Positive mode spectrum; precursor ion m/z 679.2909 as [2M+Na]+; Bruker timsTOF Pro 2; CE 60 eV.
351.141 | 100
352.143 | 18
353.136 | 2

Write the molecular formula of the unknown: C15H19F3N4O
Note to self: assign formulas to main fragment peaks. 351.141 C15H19F3N4NaO+
